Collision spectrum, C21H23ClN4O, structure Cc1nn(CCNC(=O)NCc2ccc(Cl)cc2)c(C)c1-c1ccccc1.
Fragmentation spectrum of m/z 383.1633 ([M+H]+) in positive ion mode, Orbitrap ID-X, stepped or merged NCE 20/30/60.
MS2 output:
data = [
    (70.0286, 3),
    (125.0151, 28),
    (173.1073, 19),
    (199.1230, 20),
    (211.0633, 6),
    (216.1497, 17),
    (242.1290, 100),
    (383.1635, 5)
]
